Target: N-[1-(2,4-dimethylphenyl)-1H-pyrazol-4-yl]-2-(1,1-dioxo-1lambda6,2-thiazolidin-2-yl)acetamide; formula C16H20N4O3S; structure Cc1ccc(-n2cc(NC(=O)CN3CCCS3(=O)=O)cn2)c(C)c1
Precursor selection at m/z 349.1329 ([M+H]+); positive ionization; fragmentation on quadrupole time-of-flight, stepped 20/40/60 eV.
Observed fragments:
(70.065, 8) [C4H8N+] (132.081, 3) (134.027, 87) [C4H8NO2S+] (136.023, 5) (144.081, 2) (173.104, 2) (188.118, 2) [C11H14N3+] (200.119, 5) [C12H14N3+] (214.098, 4) [C12H12N3O+] (216.113, 3) [C12H14N3O+] (228.113, 7) [C13H14N3O+] (257.140, 3) [C14H17N4O+] (349.133, 100) [C16H21N4O3S+]
Ion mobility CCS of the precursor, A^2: 186.5
